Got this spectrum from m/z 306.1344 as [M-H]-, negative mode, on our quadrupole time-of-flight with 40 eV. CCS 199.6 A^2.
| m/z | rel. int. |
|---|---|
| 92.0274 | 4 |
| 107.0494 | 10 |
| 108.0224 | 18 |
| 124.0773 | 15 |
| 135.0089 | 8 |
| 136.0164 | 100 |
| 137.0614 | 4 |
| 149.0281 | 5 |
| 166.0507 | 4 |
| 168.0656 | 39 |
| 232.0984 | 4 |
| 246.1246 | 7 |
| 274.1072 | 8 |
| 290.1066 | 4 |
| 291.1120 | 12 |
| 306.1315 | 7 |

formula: C16H21NO5
smiles: COc1ccc(C(=O)NC2CCC(C(=O)O)CC2)c(OC)c1
